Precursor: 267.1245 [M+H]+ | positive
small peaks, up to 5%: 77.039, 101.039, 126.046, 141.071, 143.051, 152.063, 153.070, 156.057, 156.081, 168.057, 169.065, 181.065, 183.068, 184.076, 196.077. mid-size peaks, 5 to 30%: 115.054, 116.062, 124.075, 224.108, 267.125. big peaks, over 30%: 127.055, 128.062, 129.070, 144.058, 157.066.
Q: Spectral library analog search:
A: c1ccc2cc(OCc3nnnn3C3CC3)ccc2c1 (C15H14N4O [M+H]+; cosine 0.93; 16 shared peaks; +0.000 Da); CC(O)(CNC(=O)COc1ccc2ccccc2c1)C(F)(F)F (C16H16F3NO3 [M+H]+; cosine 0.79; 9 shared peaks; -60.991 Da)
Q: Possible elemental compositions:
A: C7H16ClFN8 (+0.7 ppm), C12H23FOS2 (-0.8 ppm), C15H14N4O (+1.7 ppm), C13H19N2O2P (-4.5 ppm); 19 CHNOPSFCl formulas within 10 ppm
Q: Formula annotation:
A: C15H14N4O
Q: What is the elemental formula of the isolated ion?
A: C15H15N4O+
Q: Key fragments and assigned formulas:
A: 157.066 C11H9O+, 129.070 C10H9+, 128.062 C10H8+, 127.055 C10H7+, 115.054 C9H7+
Q: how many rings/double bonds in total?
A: 11
Q: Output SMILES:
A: c1ccc2c(OCc3nnnn3C3CC3)cccc2c1
Q: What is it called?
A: 1-cyclopropyl-5-[(naphthalen-1-yloxy)methyl]-1H-1,2,3,4-tetrazole
Q: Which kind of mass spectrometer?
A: Bruker timsTOF Pro 2
Q: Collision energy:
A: stepped 20/40/60 eV
Q: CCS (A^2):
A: 159.9
